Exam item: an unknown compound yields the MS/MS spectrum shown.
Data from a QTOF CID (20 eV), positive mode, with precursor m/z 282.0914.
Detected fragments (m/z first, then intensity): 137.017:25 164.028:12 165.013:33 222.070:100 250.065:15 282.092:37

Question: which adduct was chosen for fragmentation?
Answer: [M+H]+
Question: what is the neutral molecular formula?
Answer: C12H15N3O3S
Question: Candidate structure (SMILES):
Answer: COC(=O)C(C)(C)NC(=O)Cc1cn2ccsc2n1
